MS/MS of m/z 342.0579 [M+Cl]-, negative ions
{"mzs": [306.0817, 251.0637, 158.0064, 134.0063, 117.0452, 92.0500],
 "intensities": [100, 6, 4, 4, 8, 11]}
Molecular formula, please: C16H13N5S. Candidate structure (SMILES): Nc1[nH]nc(Nc2ccccc2)c1-c1nc2ccccc2s1. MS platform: Orbitrap ID-X. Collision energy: stepped or merged NCE 15/20/60.
